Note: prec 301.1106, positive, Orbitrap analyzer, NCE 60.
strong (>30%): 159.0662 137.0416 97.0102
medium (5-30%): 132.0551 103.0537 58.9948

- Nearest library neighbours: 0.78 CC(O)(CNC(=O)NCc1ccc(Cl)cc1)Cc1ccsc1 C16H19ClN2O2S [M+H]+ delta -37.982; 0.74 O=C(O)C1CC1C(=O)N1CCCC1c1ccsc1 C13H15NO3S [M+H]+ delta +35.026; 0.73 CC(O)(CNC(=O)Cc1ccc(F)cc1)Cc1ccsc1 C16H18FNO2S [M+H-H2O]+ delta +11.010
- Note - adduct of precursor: [M+H]+
- Monoisotopic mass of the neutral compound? 300.1045
- Which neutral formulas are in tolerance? C10H16F4N4S (+0.5 ppm), C13H18FN2O3P (-1.9 ppm), C15H16N4OS (-3.9 ppm), C9H15F3N4O4 (-4.1 ppm); 21 CHNOPSFCl formulas within 5 ppm
- Write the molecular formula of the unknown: C15H16N4OS
- Structure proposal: CC(O)(CNc1ncnc2cnccc12)Cc1ccsc1
